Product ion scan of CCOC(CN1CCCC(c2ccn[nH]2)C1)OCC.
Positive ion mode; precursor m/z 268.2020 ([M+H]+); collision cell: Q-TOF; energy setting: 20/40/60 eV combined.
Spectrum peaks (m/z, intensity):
80.050 = 4
81.045 = 14
95.061 = 3
96.081 = 3
107.061 = 4
112.076 = 7
121.077 = 8
135.092 = 9
140.108 = 12
164.119 = 9
176.119 = 9
178.134 = 5
222.160 = 100
268.202 = 7
